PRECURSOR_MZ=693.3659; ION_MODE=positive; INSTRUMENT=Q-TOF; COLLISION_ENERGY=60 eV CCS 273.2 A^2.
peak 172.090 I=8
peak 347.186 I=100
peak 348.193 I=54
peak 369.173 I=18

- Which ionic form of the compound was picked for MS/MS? [2M+H]+
- Formula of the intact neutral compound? C21H22N4O
- Please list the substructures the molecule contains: amide, benzene ring, piperidine
- Top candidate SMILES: O=C(c1ncn(-c2ccccc2)n1)N1CCC(Cc2ccccc2)CC1
